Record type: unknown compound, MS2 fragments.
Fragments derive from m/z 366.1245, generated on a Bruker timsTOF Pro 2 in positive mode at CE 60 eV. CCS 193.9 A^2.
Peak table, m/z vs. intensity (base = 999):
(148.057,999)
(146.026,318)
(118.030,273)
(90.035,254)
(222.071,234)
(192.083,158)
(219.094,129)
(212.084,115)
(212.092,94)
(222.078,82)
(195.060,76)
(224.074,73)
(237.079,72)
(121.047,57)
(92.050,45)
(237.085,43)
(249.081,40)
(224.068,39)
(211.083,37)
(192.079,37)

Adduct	[M+H-NH3]+
Neutral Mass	382.1441
Precursor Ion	C20H17FN3O3+
Fragments	237.085 C15H10FN2+; 148.057 C9H7FN+
Formula	C20H19FN4O3
Rdbe	13
Smiles	NC(=O)CCNC(=O)c1cccc(NC(=O)Cc2c[nH]c3ccc(F)cc23)c1
